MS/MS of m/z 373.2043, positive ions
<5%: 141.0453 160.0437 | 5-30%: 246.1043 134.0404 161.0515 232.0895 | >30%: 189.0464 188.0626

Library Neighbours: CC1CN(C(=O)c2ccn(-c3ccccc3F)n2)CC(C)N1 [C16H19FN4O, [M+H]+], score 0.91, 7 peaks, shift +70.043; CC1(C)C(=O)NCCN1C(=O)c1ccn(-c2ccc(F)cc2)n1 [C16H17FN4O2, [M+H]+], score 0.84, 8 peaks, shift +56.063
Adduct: [M+H]+
Candidate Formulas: C14H33ClN4O3S (+2.2 ppm), C20H25FN4O2 (+2.3 ppm), C10H26F2N10OS (-2.6 ppm), C17H29ClF4N2 (+4.0 ppm), C17H29FN4O2S (-6.7 ppm); 63 CHNOPSFCl formulas within 10 ppm
Formula: C20H25FN4O2
Fragments: 246.1043 C13H13FN3O+; 189.0464 C10H6FN2O+; 188.0626 C10H7FN3+
Smiles: CN1CCN(C(=O)c2ccn(-c3ccc(F)cc3)n2)CCC12CCOCC2
Instrument: Bruker timsTOF Pro 2
Collision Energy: 60 eV
Ccs: 186.4
